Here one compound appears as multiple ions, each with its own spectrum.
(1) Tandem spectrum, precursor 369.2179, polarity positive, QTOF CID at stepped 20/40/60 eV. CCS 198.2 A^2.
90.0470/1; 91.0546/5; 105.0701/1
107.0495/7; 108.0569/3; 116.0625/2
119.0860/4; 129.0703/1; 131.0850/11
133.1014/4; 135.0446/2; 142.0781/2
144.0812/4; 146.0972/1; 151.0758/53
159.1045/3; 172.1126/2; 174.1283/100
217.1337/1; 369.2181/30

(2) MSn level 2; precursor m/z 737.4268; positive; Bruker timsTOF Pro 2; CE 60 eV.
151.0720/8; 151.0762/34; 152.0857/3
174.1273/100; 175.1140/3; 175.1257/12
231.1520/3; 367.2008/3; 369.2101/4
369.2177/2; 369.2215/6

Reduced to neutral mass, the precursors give 368.2106 from 369.2179 as [M+H]+; 368.2098 from 737.4268 as [2M+H]+.
Which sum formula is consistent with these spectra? C22H28N2O3. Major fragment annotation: from the [2M+H]+ precursor, 175.1257 C11H15N2+; 151.0762 C9H11O2+. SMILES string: c12cc(C)ccc1CN(C(C)C(=O)NCc1ccc(OC)c(OC)c1)CC2.
